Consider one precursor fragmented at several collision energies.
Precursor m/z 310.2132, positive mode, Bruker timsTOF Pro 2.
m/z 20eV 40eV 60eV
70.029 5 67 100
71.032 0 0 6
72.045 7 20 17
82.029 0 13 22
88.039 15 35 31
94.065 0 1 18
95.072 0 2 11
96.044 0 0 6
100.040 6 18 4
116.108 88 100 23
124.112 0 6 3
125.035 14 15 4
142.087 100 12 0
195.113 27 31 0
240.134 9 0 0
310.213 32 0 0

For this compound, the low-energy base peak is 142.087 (C7H12NO2+) and the high-energy base peak is 70.029 (C3H4NO+).
Ionization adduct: [M+H]+. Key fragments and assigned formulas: 195.113 C10H15N2O2+; 142.087 C7H12NO2+; 125.035 C5H5N2O2+; 116.108 C6H14NO+; 100.040 C4H6NO2+; 95.072 C6H9N+; 94.065 C6H8N+; 88.039 C3H6NO2+. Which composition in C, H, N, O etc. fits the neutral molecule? C16H27N3O3. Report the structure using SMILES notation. CCC(CC)c1cc(CNC(=O)N2CCOCC2CC)on1.
